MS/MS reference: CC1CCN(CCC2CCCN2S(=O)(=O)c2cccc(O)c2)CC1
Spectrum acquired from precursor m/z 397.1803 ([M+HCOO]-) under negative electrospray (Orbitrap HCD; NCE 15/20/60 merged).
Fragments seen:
big peaks (>30%)	351.173 [C18H27N2O3S-]
mid-size peaks (5-30%)	92.026 [C6H4O-] / 155.989 [C6H4O3S-] / 108.021
small peaks (<5%)	95.014 / 109.029 / 82.006 / 64.970 [HO2S-]
